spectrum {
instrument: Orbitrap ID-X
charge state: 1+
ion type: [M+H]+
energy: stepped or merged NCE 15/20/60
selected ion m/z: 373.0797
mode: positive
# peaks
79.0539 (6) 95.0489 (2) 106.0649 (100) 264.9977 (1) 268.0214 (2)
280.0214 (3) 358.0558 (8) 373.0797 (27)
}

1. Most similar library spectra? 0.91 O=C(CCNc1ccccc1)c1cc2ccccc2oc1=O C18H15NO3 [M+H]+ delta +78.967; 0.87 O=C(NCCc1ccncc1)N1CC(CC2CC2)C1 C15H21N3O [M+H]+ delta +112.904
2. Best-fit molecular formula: C17H16N4O2S2
3. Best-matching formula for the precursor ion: C17H17N4O2S2+
4. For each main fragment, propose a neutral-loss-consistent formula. 358.0558 C16H14N4O2S2+; 106.0649 C7H8N+; 79.0539 C6H7+
5. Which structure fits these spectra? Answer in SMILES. n1(C)c2cc([S+](C)[O-])sc2c2cnn(Cc3cccc(N)c3)c(=O)c21
